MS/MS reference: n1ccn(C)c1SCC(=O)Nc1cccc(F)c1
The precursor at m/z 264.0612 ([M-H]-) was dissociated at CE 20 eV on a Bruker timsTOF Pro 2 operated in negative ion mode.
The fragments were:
peak,M/Z,Relative intensity (%)
1,264.0603,34
2,190.0784,31
3,153.0128,7
4,113.0184,100
5,110.0403,2
6,81.0458,6
CCS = 157.0
